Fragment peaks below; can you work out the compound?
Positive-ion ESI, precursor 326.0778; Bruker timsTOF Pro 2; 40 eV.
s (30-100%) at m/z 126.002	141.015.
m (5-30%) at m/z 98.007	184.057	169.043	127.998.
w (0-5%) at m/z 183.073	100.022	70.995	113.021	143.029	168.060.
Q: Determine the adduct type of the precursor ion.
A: [M+H]+
Q: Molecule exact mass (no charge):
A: 325.0697
Q: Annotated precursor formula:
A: C14H14F2N3O2S+
Q: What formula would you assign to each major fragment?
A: 184.057 C9H8F2NO+, 183.073 C9H9F2N2+, 169.043 C7H9N2OS+, 141.015 C7H3F2O+, 100.022 C4H6NS+
Q: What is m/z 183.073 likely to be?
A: C9H9F2N2+
Q: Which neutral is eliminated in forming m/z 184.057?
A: C5H6N2OS
Q: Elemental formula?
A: C14H13F2N3O2S
Q: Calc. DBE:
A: 9
Q: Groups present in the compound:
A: amide; benzene ring; thiazole; aryl fluoride
Q: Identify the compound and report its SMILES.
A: c1c(F)ccc(C(=O)NCCNC(=O)c2scnc2C)c1F
Q: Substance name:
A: 2,4-difluoro-N-{2-[(4-methyl-1,3-thiazol-5-yl)formamido]ethyl}benzamide
